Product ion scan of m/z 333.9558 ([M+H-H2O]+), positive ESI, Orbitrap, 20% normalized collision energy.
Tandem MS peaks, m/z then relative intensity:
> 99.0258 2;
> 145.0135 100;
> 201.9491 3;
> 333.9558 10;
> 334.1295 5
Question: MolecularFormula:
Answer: C11H14BrNO3S2
Question: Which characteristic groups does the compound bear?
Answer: amide, alcohol, thioether, furan, aryl bromide
Question: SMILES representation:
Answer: c1(C(=O)NCC2(O)CSCCSC2)ccc(Br)o1
